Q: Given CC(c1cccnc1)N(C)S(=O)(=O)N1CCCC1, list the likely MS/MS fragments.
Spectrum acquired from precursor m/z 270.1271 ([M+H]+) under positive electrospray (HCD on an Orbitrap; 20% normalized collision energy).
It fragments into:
270.1273 100 C12H20N3O2S+
108.0804 23 C7H10N+
135.0913 10 C8H11N2+
106.0647 5 C7H8N+
